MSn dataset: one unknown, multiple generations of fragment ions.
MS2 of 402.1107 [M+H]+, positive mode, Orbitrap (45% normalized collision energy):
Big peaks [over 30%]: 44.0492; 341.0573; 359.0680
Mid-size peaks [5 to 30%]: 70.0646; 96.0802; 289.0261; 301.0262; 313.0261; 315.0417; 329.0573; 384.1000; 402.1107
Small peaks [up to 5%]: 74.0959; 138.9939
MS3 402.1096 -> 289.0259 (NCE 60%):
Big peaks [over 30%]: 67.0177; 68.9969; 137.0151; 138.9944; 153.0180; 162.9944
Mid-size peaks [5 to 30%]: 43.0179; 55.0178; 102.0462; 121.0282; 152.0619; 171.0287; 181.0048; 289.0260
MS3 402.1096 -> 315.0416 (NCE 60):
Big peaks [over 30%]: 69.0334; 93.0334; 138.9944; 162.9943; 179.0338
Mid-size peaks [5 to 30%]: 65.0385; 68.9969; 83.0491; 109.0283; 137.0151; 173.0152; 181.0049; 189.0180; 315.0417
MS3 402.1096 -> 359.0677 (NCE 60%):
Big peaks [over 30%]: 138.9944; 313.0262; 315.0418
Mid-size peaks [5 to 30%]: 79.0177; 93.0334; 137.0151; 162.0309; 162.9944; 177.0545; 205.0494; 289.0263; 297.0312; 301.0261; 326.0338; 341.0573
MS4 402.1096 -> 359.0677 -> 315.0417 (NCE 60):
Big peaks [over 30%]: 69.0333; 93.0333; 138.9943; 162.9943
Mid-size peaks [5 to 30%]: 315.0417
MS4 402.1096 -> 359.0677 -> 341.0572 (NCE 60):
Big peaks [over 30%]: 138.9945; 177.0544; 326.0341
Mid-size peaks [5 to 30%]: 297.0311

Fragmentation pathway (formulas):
C21H21ClNO5+ -(C6H11NO)-> C15H10ClO4+
C21H21ClNO5+ -(C4H9NO)-> C17H12ClO4+
C21H21ClNO5+ -(C2H5N)-> C19H16ClO5+ -(C2H4O)-> C17H12ClO4+
C21H21ClNO5+ -(C2H5N)-> C19H16ClO5+ -(H2O)-> C19H14ClO4+
- What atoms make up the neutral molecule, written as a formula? C21H20ClNO5
- Predicted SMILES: CN1CCC(c2c(O)cc(O)c3c(=O)cc(-c4ccccc4Cl)oc23)C1CO
- Putative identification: riviciclib
